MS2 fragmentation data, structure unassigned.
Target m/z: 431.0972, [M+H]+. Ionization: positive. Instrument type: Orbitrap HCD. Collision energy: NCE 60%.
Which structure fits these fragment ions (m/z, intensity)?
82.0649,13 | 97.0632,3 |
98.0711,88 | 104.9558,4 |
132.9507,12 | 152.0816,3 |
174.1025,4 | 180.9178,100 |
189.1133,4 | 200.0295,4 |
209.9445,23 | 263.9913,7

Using [M+H]+, the arithmetic 431.0972 - 1.0073 gives 430.0899 Da for M.
My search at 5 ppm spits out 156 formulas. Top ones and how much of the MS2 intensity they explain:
C14H19Cl2F3N6O2 +0.1 ppm, 56%
C17H23ClN4O3S2 -0.2 ppm, 100%
C16H23N4O4PS2 +0.2 ppm, 100%
C15H23Cl2F2N4O2P -1.0 ppm, 93%
Fragment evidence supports C17H23ClN4O3S2 and C16H23N4O4PS2 equally; accepted formula C17H23ClN4O3S2 at -0.2 ppm with RDBE 8.
Main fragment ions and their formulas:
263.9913 C9H11ClNO2S2+, loss of C8H13N3O
209.9445 C5H5ClNO2S2+, loss of C12H19N3O
189.1133 C10H13N4+, loss of C7H11ClO3S2
180.9178 C4H2ClO2S2+, loss of C13H22N4O
174.1025 C10H12N3+, loss of C7H12ClNO3S2
98.0711 C4H8N3+, loss of C13H16ClNO3S2
82.0649 C5H8N+, loss of C12H16ClN3O3S2
Structure: Cc1cc(NC(=O)C2CCN(S(=O)(=O)c3ccc(Cl)s3)CC2)n(C(C)C)n1 (C17H23ClN4O3S2).
